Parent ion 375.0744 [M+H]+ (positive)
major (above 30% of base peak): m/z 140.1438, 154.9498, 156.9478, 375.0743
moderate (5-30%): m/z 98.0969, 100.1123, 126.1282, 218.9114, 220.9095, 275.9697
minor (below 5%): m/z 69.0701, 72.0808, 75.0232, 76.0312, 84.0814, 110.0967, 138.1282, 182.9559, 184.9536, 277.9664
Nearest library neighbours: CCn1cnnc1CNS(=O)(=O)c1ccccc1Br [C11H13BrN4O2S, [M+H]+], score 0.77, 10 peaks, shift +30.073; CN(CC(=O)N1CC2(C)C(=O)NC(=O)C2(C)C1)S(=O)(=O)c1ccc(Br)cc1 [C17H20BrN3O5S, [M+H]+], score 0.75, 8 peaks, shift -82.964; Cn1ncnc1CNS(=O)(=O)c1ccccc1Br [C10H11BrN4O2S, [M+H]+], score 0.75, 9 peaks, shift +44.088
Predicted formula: C15H23BrN2O2S
Elemental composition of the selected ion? C15H24BrN2O2S+
Rings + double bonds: 5
Notes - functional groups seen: tertiary amine, sulfonamide, benzene ring, piperidine, aryl bromide
Top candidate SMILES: CC1CCN(C(C)CNS(=O)(=O)c2cccc(Br)c2)CC1
Name: 3-bromo-N-[2-(4-methylpiperidin-1-yl)propyl]benzene-1-sulfonamide
MS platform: Bruker timsTOF Pro 2
Energy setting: stepped 20/40/60 eV
Collision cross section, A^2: 178.3
